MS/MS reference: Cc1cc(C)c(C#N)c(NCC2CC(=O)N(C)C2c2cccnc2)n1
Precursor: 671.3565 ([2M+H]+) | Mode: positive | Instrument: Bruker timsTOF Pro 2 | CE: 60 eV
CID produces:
104.0481:53
130.0672:37
146.0619:66
160.0854:239
161.0938:26
177.1029:1000
336.1807:501
